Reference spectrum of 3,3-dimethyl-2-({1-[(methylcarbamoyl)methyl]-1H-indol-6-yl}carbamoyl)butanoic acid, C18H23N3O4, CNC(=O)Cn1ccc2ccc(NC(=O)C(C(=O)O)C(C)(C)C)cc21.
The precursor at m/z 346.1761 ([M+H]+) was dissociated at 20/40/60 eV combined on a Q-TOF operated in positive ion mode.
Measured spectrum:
strong (>30%): 145.0764 [C9H9N2+] 204.1140 [C11H14N3O+] 213.0664 [C12H9N2O2+] 241.0615 [C13H9N2O3+]
medium (5-30%): 128.0499 [C9H6N+] 167.0608 [C11H7N2+] 171.0559 [C10H7N2O+] 185.0714 [C11H9N2O+] 187.0866 [C11H11N2O+] 195.0557 202.0982 [C11H12N3O+] 272.1038 [C14H14N3O3+] 290.1140 [C14H16N3O4+]
